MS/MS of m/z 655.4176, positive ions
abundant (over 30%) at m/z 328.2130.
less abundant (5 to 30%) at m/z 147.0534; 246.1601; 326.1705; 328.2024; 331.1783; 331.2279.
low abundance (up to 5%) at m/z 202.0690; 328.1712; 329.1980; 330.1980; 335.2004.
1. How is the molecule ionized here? [2M+H]+
2. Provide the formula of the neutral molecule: C18H25N5O
3. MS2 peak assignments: 328.2130 C18H26N5O+; 246.1601 C14H20N3O+; 147.0534 C8H7N2O+
4. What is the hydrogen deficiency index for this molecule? 9
5. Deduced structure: CC(C)Nc1ccc(C(=O)N2CCCCC2c2ccnn2C)cn1
6. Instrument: Bruker timsTOF Pro 2
7. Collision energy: 20/40/60 eV combined
8. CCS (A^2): 250.8
